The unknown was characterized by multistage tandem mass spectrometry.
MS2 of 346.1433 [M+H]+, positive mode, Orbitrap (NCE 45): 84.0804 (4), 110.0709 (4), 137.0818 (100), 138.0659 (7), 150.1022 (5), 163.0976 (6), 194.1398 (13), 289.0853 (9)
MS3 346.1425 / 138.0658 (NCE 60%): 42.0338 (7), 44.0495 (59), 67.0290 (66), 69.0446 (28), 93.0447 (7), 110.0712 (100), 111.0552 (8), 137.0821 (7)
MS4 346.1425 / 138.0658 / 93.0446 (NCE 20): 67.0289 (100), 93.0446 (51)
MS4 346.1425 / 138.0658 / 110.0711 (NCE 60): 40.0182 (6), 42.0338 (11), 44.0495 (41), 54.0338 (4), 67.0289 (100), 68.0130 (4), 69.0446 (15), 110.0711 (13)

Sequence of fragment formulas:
C17H21ClN5O+, minus C11H13ClN2 gives C6H8N3O+, minus CH3NO gives C5H5N2+
C17H21ClN5O+, minus C11H13ClN2 gives C6H8N3O+, minus CO gives C5H8N3+
formula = C17H20ClN5O
smiles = CN1CCN(c2cc(NC(=O)Cc3ccc(Cl)cc3)ncn2)CC1
